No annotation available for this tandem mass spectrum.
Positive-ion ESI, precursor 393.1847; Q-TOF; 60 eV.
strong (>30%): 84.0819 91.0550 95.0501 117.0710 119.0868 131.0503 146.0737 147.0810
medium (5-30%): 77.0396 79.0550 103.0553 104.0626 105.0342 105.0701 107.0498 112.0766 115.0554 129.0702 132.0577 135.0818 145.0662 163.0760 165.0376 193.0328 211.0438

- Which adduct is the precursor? [M+H]+
- formula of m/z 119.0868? C9H11+
- Do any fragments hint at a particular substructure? 91.0550 = benzyl/tropylium
- What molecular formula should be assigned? C20H28N2O4S
- What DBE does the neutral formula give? 8
- Functional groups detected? amide; sulfonamide; benzene ring
- Give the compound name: N-(cyclopropylmethyl)-1-(2,2-dimethyl-2,3-dihydro-1-benzofuran-7-sulfonamido)cyclopentane-1-carboxamide
- Canonical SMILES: CC1(C)Cc2cccc(S(=O)(=O)NC3(C(=O)NCC4CC4)CCCC3)c2O1
